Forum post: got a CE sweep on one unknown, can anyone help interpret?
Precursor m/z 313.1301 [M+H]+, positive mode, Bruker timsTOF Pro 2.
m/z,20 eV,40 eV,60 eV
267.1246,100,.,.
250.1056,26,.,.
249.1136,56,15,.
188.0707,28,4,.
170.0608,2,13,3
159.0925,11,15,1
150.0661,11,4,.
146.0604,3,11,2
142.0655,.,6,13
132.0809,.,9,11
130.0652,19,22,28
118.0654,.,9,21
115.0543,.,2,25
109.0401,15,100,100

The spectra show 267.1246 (C15H15N4O+) as the strongest signal at low energy, with 109.0401 (C5H5N2O+) taking its place at high energy.
1. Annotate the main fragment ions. 267.1246 C15H15N4O+; 249.1136 C15H13N4+; 188.0707 C11H10NO2+; 170.0608 C11H8NO+; 159.0925 C10H11N2+; 150.0661 C7H8N3O+; 142.0655 C10H8N+; 132.0809 C9H10N+
2. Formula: C16H16N4O3
3. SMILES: Cc1cc(C(=O)NC(Cc2c[nH]c3ccccc23)C(=O)O)n[nH]1
4. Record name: 3-(1H-indol-3-yl)-2-[(5-methyl-1H-pyrazol-3-yl)formamido]propanoic acid
